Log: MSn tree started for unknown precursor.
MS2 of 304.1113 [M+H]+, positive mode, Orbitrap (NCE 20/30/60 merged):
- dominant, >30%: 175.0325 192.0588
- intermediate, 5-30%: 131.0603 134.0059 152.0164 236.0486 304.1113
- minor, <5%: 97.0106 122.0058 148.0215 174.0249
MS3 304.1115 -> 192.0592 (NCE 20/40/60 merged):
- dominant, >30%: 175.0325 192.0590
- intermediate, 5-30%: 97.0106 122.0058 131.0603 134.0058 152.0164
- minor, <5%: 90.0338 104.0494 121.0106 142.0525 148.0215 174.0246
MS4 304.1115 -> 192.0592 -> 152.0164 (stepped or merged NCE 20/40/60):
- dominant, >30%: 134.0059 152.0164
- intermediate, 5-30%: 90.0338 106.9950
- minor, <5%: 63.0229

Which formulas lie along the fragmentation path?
C15H18N3O2S+ -(C6H8O2)-> C9H10N3S+
Formula	C15H17N3O2S
Smiles	O=C(NCc1nccnc1-c1ccsc1)OC1CCCC1
